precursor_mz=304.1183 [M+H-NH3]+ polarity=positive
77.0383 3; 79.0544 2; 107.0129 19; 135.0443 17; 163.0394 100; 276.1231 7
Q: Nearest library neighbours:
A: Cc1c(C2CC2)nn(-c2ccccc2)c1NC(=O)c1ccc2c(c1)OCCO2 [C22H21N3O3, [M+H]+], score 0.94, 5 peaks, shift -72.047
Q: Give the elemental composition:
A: C16H20N2O5
Q: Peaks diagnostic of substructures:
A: 77.0383 = phenyl
Q: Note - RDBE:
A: 8
Q: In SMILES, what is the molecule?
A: COCC1(C(N)=O)CCCN1C(=O)c1ccc2c(c1)OCCO2
Q: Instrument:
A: Bruker timsTOF Pro 2
Q: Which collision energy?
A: 20/40/60 eV combined
Q: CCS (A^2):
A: 166.3
